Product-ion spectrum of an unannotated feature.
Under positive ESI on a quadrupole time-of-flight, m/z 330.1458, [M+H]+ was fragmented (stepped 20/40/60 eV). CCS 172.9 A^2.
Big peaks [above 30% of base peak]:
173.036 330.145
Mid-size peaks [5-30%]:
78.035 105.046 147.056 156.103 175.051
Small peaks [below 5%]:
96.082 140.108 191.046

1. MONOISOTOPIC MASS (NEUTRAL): 329.1376
2. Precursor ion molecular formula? C17H20N3O4+
3. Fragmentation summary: 175.051 C9H7N2O2+, 173.036 C9H5N2O2+, 156.103 C8H14NO2+, 147.056 C8H7N2O+, 78.035 C5H4N+
4. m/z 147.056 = C8H7N2O+
5. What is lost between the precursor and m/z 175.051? C8H13NO2
6. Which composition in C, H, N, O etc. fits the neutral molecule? C17H19N3O4
7. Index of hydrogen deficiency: 10
8. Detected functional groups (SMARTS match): carboxylic acid; amide; pyridine; piperidine; pyrimidine
9. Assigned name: 3-(1-{4-oxo-4H-pyrido[1,2-a]pyrimidine-3-carbonyl}piperidin-3-yl)propanoic acid
10. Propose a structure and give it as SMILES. O=C(O)CCC1CCCN(C(=O)c2cnc3ccccn3c2=O)C1
